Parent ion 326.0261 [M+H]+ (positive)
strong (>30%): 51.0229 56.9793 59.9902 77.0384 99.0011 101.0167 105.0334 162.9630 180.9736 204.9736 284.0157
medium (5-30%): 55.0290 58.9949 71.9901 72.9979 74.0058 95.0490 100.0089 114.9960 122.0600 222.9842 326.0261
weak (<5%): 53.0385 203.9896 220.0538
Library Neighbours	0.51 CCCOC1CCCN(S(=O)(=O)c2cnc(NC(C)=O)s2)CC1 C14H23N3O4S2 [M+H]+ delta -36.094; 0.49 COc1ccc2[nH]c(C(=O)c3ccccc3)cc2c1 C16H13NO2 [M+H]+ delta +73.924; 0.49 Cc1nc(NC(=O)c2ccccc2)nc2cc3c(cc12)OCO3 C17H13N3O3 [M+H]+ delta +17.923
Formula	C12H11N3O4S2
Fragments	284.0157 C10H10N3O3S2+; 204.9736 C5H5N2O3S2+; 162.9630 C3H3N2O2S2+; 105.0334 C7H5O+; 101.0167 C3H5N2S+; 100.0089 C3H4N2S+; 99.0011 C3H3N2S+; 77.0384 C6H5+
Diagnostic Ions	105.0334 = benzoyl, 77.0384 = phenyl
Smiles	CC(=O)Nc1ncc(S(=O)(=O)NC(=O)c2ccccc2)s1
Instrument	Orbitrap ID-X, MSn scans merged into one pseudo-MS2
Collision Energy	NCE 20/30/40/60 merged
